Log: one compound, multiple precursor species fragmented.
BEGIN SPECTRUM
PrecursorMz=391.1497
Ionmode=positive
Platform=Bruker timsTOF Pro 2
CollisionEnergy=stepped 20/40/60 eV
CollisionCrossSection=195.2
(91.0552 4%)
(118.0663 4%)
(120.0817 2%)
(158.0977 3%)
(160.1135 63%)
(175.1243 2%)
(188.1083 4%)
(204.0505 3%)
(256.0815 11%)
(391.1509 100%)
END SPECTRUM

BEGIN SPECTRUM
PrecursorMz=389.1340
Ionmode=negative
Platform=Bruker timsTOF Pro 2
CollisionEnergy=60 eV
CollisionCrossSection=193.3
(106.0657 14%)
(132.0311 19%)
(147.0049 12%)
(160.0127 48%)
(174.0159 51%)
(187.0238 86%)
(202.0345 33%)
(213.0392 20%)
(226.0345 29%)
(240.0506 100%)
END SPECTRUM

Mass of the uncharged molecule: 390.1424 from 391.1497 as [M+H]+; 390.1413 from 389.1340 as [M-H]-.
Which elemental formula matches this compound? C18H17F3N6O
What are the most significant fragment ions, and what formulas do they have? from the [M+H]+ precursor, 256.0815 C10H9F3N5+, 204.0505 C6H5F3N5+, 188.1083 C12H14NO+
Resolved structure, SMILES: n1cnc2nc(C(F)(F)F)cc(NC3CCCN(c4ccc(C)cc4)C3=O)n12
